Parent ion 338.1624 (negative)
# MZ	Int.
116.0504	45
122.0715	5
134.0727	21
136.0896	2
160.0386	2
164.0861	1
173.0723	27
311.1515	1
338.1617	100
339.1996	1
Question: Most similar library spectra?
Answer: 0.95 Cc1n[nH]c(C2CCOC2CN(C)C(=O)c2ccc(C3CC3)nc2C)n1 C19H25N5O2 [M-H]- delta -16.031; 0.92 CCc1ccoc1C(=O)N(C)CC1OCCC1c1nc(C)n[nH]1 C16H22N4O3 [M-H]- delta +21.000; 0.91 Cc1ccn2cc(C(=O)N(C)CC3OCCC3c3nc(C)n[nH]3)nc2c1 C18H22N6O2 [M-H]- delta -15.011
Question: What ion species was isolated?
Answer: [M-H]-
Question: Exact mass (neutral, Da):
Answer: 339.1695
Question: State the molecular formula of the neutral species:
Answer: C18H21N5O2
Question: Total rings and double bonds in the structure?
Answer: 11
Question: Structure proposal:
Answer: Cc1n[nH]c(C2CCOC2CN(C)C(=O)c2ccc(C)c(C#N)c2)n1
Question: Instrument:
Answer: Bruker timsTOF Pro 2
Question: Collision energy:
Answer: 20/40/60 eV combined
Question: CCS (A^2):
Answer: 188.6
